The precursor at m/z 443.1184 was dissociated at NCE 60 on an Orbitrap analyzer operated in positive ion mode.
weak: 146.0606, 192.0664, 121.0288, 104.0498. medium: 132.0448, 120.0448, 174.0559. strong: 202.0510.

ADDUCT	[M+H]+
FORMULA	C24H18N4O3S
SMILES	O=C(c1ccc(N2C(=O)CCC2=O)cc1)N(Cc1ccccn1)c1nc2ccccc2s1
